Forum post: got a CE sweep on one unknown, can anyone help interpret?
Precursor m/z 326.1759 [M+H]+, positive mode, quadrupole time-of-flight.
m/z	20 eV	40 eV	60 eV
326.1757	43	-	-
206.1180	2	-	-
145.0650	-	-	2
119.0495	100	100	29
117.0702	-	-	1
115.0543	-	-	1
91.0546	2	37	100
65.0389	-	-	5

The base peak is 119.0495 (C8H7O+) when the collision energy is low and 91.0546 (C7H7+) when it is high.
- Formula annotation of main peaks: 119.0495 C8H7O+, 91.0546 C7H7+
- Formula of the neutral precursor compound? C20H23NO3
- Library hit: 7,8-dimethoxy-3-(4-methylbenzoyl)-2,3,4,5-tetrahydro-1H-3-benzazepine
- Predicted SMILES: COc1cc2c(cc1OC)CCN(C(=O)c1ccc(C)cc1)CC2
